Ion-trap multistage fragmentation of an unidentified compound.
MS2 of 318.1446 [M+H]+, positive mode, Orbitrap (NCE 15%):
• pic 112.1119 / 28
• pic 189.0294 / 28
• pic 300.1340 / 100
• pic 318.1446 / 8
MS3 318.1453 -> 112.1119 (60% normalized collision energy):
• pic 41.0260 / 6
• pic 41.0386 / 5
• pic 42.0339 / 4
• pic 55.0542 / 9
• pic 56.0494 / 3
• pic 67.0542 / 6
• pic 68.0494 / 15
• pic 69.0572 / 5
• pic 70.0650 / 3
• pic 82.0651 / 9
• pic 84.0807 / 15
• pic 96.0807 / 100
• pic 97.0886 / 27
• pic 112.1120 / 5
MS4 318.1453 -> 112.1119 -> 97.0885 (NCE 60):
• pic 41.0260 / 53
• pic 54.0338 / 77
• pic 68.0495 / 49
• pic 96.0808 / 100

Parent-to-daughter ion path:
C16H20N3O4+ -(C9H6N2O4)-> C7H14N+ -(CH3)-> C6H11N+
FORMULA	C16H19N3O4
SMILES	CC(C)(O)C1CCCN1C(=O)c1ccc2[nH]c(=O)c(=O)[nH]c2c1
